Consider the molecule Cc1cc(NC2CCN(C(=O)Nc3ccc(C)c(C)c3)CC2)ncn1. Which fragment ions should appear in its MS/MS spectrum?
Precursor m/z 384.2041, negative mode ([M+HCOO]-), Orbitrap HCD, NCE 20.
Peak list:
# Mass RelativeIntensity ion
191.130 100 C10H15N4-
44.998 37
338.198 30 C19H24N5O-
